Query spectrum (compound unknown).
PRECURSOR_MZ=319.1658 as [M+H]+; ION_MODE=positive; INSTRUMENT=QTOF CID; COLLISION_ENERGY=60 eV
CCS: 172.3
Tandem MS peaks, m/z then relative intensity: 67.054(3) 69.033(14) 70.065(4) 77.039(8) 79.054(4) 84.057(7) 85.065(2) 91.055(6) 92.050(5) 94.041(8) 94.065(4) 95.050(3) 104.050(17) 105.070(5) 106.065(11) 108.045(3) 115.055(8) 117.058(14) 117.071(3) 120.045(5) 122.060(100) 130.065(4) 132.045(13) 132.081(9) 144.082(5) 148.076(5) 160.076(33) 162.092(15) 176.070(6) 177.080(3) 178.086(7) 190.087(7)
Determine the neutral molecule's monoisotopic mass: 318.1580. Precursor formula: C17H23N2O4+. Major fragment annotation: 162.092 C10H12NO+, 160.076 C10H10NO+, 122.060 C7H8NO+, 104.050 C7H6N+, 69.033 C4H5O+. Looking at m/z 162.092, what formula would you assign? C10H12NO+. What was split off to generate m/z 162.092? C7H11NO3. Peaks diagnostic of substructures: 77.039 = phenyl. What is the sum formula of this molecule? C17H22N2O4. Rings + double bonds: 8. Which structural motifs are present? amide, lactam, benzene ring. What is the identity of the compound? N-[(oxolan-2-yl)methyl]-2-[4-(2-oxopyrrolidin-1-yl)phenoxy]acetamide. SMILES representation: O=C(COc1ccc(N2CCCC2=O)cc1)NCC1CCCO1.
